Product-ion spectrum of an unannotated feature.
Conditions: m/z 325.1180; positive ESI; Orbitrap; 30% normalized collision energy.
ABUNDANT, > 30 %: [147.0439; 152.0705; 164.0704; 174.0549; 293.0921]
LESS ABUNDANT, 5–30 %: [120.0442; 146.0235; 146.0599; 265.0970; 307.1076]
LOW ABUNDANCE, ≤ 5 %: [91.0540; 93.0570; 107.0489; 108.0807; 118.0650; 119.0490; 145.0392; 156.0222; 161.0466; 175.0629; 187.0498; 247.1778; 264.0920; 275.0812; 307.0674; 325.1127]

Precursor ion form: [M+H]+. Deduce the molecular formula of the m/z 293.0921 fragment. C17H13N2O3+. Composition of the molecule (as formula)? C18H16N2O4. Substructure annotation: ester; amide; methoxy; benzene ring. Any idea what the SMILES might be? COC(=O)c1cccc(NC(=O)Cc2noc3ccc(C)cc23)c1.
